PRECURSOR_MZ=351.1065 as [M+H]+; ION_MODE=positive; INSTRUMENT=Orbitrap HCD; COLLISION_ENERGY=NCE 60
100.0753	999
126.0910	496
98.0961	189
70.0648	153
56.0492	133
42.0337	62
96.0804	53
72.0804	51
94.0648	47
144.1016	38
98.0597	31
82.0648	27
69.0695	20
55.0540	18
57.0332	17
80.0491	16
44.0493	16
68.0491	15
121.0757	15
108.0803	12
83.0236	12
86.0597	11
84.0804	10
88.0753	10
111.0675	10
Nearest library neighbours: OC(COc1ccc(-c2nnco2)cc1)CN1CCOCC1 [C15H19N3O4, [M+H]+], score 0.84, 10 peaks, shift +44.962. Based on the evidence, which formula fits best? C11H19N4O7P. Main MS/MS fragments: 126.0910 C7H12NO+; 100.0753 C5H10NO+; 98.0961 C6H12N+; 70.0648 C4H8N+; 56.0492 C3H6N+. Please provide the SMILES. [N+](=O)([O-])c1cnc(C)n1CC(CN1CCOCC1)OP(=O)(O)O. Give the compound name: Dextrorotation nimorazole phosphate ester.
